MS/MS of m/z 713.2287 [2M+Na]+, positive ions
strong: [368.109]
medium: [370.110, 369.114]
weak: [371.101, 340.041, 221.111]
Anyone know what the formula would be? C16H21F2NO3S
Which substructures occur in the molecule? amide; sulfone; benzene ring; aryl fluoride
Structure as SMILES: CS(=O)(=O)CCC(=O)NC(c1ccc(F)cc1F)C1CCCC1
Instrument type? Bruker timsTOF Pro 2
Which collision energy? 60 eV
CCS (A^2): 253.1
